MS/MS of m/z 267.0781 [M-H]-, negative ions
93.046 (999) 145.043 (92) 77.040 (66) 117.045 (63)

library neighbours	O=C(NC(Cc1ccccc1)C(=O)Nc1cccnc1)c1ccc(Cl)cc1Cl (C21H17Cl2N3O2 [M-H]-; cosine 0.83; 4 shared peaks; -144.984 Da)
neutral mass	268.0848
formula	C15H12N2O3
smiles	O=C1OC(C(=O)Nc2cccnc2)Cc2ccccc21
instrument	Bruker timsTOF Pro 2
collision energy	60 eV
ccs	159.7
